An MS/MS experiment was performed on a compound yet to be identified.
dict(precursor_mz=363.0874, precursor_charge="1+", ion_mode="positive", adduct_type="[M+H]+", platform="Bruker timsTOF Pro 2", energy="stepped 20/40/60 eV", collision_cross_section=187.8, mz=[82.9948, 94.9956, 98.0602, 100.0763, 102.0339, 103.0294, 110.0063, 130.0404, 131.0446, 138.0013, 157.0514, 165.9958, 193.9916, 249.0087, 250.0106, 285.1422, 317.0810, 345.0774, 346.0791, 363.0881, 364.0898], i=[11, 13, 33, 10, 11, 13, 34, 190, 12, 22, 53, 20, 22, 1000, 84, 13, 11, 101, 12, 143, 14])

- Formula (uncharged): C14H14N6O4S
- Putative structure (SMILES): CN1CCC(NC(=O)c2ccc3c(c2)S(=O)(=O)Nc2ncnn2-3)C1=O
